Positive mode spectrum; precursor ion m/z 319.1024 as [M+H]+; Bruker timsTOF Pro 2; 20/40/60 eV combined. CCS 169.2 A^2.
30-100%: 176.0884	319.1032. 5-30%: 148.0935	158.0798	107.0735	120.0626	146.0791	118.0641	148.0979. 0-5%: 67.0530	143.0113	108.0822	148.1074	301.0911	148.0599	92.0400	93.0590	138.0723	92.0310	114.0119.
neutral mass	318.0947
fragments	301.0911 C14H16ClF2N2O+, 176.0884 C8H12F2NO+, 158.0798 C8H10F2N+, 148.0935 C7H12F2N+, 146.0791 C7H10F2N+, 120.0626 C5H8F2N+, 118.0641 C8H8N+, 67.0530 C5H7+
formula	C14H17ClF2N2O2
rdbe	6
groups	amide; phenol; tertiary amine; benzene ring; piperidine; aryl chloride
smiles	C(=O)(Nc1cccc(Cl)c1O)C1CCN(CC(F)F)CC1
